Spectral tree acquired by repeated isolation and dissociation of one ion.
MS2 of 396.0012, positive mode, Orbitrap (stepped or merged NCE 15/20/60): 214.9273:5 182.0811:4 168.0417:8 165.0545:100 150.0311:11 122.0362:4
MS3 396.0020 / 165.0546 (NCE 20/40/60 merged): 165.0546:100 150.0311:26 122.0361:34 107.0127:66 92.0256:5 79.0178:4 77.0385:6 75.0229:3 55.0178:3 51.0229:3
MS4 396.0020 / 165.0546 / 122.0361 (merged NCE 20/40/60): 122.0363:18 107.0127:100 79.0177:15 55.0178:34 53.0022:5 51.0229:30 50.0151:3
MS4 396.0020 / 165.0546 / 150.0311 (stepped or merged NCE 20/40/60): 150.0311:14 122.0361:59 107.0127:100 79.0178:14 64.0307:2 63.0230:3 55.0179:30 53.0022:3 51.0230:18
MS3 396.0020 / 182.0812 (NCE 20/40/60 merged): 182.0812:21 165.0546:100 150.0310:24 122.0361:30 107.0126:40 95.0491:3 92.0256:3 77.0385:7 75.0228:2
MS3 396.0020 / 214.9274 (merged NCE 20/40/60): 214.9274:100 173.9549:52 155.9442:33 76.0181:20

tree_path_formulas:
C15H15BrN3O3S+, minus C6H6BrN3S gives C9H9O3+, minus C2H3O gives C7H6O2+
C15H15BrN3O3S+, minus C6H6BrN3S gives C9H9O3+, minus CH3 gives C8H6O3+
C15H15BrN3O3S+, minus C6H3BrN2S gives C9H12NO3+
C15H15BrN3O3S+, minus C9H11NO3 gives C6H4BrN2S+
Q: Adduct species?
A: [M+H]+
Q: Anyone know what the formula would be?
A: C15H14BrN3O3S
Q: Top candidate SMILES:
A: COc1cccc(OC)c1C(=O)NC(=S)Nc1ccc(Br)cn1
